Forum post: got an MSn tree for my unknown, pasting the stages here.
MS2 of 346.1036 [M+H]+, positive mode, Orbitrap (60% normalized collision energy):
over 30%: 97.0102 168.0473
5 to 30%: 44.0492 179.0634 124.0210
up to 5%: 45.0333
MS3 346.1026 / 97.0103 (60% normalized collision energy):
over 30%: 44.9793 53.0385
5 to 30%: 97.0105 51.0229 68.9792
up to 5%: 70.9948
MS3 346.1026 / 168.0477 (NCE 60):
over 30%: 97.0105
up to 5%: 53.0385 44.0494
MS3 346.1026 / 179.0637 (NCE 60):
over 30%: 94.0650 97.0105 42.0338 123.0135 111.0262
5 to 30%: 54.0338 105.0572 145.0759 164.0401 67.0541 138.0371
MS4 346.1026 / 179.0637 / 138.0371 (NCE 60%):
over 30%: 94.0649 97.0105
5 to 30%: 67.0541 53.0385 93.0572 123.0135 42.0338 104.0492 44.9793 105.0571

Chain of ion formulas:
C17H20N3OS2+, minus C12H15N3OS gives C5H5S+
C17H20N3OS2+, minus C9H10N2S gives C8H10NOS+
C17H20N3OS2+, minus C8H9NOS gives C9H11N2S+, minus C2H3N gives C7H8NS+
Formula: C17H19N3OS2
Smiles: Cc1nn(CCNC(=O)Cc2ccsc2)c(C)c1-c1cccs1
